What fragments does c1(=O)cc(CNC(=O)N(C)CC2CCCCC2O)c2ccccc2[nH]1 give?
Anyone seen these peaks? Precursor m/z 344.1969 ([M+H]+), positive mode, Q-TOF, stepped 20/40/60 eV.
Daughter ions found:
strong (>30%): 126.128 [C8H16N+] 201.067 [C11H9N2O2+] 326.187 [C19H24N3O2+]
medium (5-30%): 95.086 [C7H11+] 130.066 [C9H8N+] 175.087 [C10H11N2O+] 183.056 [C11H7N2O+] 344.197 [C19H26N3O3+]
CCS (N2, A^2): 177.9
